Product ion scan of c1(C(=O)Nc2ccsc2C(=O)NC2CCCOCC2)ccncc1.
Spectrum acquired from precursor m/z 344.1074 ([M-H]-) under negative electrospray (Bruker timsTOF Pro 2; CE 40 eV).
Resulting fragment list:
dominant: 203.0284 [C10H7N2OS-] 201.0126 [C10H5N2OS-] 176.0197 175.0334 [C9H7N2S-] 123.9858 [C5H2NOS-]
intermediate: 78.0345 [C5H4N-]
minor: 185.0183 [C10H5N2S-]
Collision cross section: 179.8
